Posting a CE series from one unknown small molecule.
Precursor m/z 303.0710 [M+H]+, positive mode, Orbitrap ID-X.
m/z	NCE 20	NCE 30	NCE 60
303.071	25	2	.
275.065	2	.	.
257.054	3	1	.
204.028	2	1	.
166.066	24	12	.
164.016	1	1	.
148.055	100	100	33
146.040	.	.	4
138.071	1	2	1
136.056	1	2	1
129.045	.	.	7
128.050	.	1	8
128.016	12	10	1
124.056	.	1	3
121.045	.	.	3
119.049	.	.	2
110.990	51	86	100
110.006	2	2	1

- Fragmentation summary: 128.016 C5H6NOS+, 110.990 C5H3OS+
- Formula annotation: C14H11FN4OS
- Can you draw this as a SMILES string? C(NC(=O)c1cccs1)c1cn(-c2ccc(F)cc2)nn1
